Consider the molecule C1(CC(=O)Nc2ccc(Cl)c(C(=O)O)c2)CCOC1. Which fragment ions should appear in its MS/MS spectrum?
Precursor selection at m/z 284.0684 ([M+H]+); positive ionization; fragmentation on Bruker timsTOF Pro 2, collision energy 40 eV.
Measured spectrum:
67.0552 3% C5H7+; 69.0343 46% C4H5O+; 90.0345 3% C6H4N+; 93.0575 5% C6H7N+; 99.0005 15%; 106.0292 11% C6H4NO+; 114.0122 3%; 123.9951 3% C6H3ClN+; 126.0109 23% C6H5ClN+; 134.0240 44% C7H4NO2+; 142.0067 3% C6H5ClNO+; 154.0063 18% C7H5ClNO+; 154.9898 6% C7H4ClO2+; 170.0006 100% C7H5ClNO2+; 172.0166 9% C7H7ClNO2+; 197.9961 8% C8H5ClNO3+
Ion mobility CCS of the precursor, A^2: 232.8
